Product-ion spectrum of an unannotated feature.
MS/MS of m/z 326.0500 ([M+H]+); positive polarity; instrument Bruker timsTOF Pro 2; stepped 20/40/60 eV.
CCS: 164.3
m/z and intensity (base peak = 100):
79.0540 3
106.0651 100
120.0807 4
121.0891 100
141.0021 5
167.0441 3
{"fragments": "141.0021 C6H5O2S+, 121.0891 C8H11N+, 120.0807 C8H10N+, 106.0651 C7H8N+, 79.0540 C6H7+", "formula": "C14H15NO4S2", "smiles": "CCc1ccccc1NS(=O)(=O)c1cc(C)c(C(=O)O)s1"}
